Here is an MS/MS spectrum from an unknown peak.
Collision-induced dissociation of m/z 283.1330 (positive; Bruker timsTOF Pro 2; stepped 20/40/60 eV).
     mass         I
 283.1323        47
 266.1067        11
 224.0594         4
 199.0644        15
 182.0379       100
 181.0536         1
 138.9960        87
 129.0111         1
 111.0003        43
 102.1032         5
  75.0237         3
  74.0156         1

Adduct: [M+H]+
Neutral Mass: 282.1247
Precursor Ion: C13H20ClN4O+
Fragments: 266.1067 C13H17ClN3O+, 224.0594 C10H11ClN3O+, 182.0379 C9H9ClNO+, 138.9960 C7H4ClO+, 111.0003 C6H4Cl+, 102.1032 C4H12N3+
Formula: C13H19ClN4O
Groups: amide; guanidine; benzene ring; aryl chloride
Smiles: CC(C)NC(N)=NCCNC(=O)c1ccc(Cl)cc1
